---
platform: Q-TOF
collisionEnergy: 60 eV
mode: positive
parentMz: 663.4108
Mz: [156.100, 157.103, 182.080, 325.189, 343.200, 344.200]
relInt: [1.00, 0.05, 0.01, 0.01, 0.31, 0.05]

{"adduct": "[2M+Na]+", "neutral_mass": "320.2100", "formula": "C18H28N2O3", "fragments": "343.200 C18H28N2NaO3+; 156.100 C6H15NNaO2+", "smiles": "Cc1ccc2c(c1)C(NC(=O)N(CC(C)O)C(C)CO)CCC2"}
